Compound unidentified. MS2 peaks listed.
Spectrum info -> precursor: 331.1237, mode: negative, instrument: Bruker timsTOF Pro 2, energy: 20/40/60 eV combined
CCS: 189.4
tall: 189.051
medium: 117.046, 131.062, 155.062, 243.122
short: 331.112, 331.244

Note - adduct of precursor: [M-H]-
Formula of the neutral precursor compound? C16H20N4O2S
Identify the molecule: (2S)-N,N-dimethyl-2-({[2-(5-methylthiophen-3-yl)pyridin-3-yl]carbamoyl}amino)propanamide
Output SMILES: Cc1cc(-c2ncccc2NC(=O)NC(C)C(=O)N(C)C)cs1
